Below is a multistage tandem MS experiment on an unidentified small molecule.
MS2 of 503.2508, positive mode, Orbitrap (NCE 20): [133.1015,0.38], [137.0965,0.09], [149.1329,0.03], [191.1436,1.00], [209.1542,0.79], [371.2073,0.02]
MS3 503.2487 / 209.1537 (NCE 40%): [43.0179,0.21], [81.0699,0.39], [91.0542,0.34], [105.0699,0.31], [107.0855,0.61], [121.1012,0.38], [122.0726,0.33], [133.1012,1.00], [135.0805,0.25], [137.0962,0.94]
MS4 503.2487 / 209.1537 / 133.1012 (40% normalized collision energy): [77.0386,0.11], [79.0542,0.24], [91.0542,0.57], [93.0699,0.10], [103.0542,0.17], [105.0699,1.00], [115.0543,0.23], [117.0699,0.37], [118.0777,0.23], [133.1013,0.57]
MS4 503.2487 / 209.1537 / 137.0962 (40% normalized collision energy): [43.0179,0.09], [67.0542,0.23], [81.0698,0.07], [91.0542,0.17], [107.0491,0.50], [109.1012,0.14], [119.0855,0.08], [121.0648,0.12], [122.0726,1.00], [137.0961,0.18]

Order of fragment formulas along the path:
C24H39O11+, minus C11H18O9 gives C13H21O2+, minus C3H8O2 gives C10H13+
C24H39O11+, minus C11H18O9 gives C13H21O2+, minus C4H8O gives C9H13O+
ADDUCT	[M+H]+
FORMULA	C24H38O11
CLASS	Fatty Acyls / Fatty acyl glycosides
SMILES	C1(=O)C=C(C)C(C=CC(C)OC2OC(COC3OCC(O)C(O)C3O)C(O)C(O)C2O)C(C)(C)C1
NAME	Eriojaposide A
MAIN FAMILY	Rosaceae
